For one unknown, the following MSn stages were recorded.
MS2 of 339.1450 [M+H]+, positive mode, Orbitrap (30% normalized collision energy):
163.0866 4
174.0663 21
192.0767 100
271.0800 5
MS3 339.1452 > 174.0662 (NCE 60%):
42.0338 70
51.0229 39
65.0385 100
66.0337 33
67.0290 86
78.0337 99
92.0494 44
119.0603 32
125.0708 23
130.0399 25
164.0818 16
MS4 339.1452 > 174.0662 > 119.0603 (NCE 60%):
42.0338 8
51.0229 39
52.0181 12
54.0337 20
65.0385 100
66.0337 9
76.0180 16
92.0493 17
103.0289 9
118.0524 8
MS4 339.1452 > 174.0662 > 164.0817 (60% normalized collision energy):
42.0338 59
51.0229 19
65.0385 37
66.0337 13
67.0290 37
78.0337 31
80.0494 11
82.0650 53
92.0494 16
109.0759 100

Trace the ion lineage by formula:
C18H19N4O3+ -(C9H11NO2)-> C9H8N3O+ -(C2HNO)-> C7H7N2+
FORMULA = C18H18N4O3
SMILES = Cc1cc(C)n2ncc(C(=O)NCC(C(=O)O)c3ccccc3)c2n1
